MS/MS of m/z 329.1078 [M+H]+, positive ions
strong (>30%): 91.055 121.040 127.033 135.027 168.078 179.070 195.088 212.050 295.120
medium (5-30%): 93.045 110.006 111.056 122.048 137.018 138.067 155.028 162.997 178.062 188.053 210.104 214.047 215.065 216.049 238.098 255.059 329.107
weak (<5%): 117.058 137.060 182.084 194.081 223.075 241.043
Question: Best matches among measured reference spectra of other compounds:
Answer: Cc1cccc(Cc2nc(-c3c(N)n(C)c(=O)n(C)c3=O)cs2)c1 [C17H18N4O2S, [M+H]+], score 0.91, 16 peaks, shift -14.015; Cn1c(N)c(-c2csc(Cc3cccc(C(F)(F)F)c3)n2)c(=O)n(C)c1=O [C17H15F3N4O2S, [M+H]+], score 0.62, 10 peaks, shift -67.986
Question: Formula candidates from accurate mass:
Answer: C17H22Cl2O2 (+2.6 ppm), C16H16N4O2S (+3.4 ppm), C10H18F2N4O4S (-3.5 ppm), C8H21ClN8S2 (-4.2 ppm), C15H15F3N2O3 (-9.0 ppm); 71 CHNOPSFCl formulas within 10 ppm
Question: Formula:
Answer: C16H16N4O2S
Question: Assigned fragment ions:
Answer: 122.048 C6H6N2O+, 121.040 C6H5N2O+, 91.055 C7H7+
Question: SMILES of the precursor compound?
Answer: Cn1c(N)c(-c2csc(Cc3ccccc3)n2)c(=O)n(C)c1=O
Question: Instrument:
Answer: Bruker timsTOF Pro 2
Question: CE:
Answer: 40 eV
Question: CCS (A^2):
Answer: 174.5
